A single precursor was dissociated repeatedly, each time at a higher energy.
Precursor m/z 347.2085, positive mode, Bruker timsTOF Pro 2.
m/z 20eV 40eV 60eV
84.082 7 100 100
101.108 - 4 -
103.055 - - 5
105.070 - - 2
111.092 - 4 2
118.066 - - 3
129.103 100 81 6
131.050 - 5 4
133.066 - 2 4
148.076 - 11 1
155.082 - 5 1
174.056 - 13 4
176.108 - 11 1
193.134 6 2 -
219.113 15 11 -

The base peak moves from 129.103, C6H13N2O+, at the lowest energy to 84.082, C5H10N+, at the highest.
ADDUCT	[M+H]+
FRAGMENTS	219.113 C12H15N2O2+; 176.108 C11H14NO+; 174.056 C10H8NO2+; 148.076 C9H10NO+; 129.103 C6H13N2O+; 84.082 C5H10N+
FORMULA	C18H26N4O3
SMILES	CN(C)C(=O)c1cccc(CCNC(=O)NC2CCCCNC2=O)c1
